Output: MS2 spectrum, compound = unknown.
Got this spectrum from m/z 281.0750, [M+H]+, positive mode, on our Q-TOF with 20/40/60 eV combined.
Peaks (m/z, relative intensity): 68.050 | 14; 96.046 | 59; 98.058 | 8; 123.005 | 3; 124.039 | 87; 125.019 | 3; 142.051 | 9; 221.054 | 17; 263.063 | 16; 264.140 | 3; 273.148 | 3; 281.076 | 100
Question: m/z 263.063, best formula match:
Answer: C10H10F3N2O3+
Question: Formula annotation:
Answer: C10H11F3N2O4
Question: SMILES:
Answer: Cc1nc(C)c(C(=O)NC(CC(=O)O)C(F)(F)F)o1
